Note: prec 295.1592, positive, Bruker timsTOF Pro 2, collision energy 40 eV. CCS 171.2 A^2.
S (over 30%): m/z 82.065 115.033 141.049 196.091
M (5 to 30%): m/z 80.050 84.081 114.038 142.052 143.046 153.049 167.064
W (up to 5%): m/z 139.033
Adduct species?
[M+H]+
What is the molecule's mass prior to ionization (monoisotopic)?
294.1514
What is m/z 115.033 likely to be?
C4H7N2S+
Which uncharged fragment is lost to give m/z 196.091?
C5H9NO
What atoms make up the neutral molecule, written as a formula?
C14H22N4OS
Report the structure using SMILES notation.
Cc1csc(N2CCN(CC(=O)N3CCCC3)CC2)n1
